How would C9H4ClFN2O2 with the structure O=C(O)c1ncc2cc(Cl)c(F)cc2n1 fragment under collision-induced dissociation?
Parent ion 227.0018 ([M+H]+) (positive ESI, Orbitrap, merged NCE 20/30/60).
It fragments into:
WEAK, 0-5%	133.9791, 156.0009, 156.9965, 171.9961
MEDIUM, 5-30%	153.9854, 180.9964 [C8H3ClFN2+], 181.9917, 227.0017 [C9H5ClFN2O2+]
STRONG, 30-100%	183.0118 [C8H5ClFN2+], 199.0067 [C8H5ClFN2O+]
